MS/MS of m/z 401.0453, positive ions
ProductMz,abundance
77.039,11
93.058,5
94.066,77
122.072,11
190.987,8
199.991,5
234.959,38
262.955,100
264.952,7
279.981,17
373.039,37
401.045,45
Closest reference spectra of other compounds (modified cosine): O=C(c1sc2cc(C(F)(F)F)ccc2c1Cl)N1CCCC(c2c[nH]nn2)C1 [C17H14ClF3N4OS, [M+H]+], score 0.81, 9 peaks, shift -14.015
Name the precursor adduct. [M+H]+
What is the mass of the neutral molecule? 400.0372
Give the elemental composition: C16H12ClF3N4OS
Write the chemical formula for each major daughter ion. 279.981 C10H6ClF3NOS+; 262.955 C10H3ClF3OS+; 234.959 C9H3ClF3S+
RDBE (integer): 11
Proposed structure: O=C(NC1CCc2[nH]nnc2C1)c1sc2cc(C(F)(F)F)ccc2c1Cl
Instrument: Bruker timsTOF Pro 2
Energy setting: 20/40/60 eV combined
CCS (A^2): 194.4
